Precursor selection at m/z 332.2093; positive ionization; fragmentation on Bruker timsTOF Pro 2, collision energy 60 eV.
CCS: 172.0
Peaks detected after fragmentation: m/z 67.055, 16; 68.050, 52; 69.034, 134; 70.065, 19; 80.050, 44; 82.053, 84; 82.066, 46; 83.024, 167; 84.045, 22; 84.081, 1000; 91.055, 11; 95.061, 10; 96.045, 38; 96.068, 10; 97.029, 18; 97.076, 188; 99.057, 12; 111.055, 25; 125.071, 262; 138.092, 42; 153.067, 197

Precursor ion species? [M+H]+. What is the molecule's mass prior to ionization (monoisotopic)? 331.2008. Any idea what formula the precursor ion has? C17H26N5O2+. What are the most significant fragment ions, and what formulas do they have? 153.067 C7H9N2O2+; 125.071 C6H9N2O+; 97.076 C5H9N2+; 84.081 C5H10N+; 83.024 C3H3N2O+; 82.053 C4H6N2+; 69.034 C4H5O+; 68.050 C4H6N+. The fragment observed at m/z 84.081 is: C5H10N+. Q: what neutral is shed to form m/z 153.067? C10H17N3. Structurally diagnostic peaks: 84.081 = tetrahydropyridinium (piperidine type). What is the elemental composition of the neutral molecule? C17H25N5O2. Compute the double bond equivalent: 8. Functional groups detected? amide, piperidine, pyrazole. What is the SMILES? Cc1cc(C)n(C2CCCN(C(=O)CCCc3nc(C)no3)C2)n1. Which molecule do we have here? 1-[3-(3,5-dimethyl-1H-pyrazol-1-yl)piperidin-1-yl]-4-(3-methyl-1,2,4-oxadiazol-5-yl)butan-1-one.
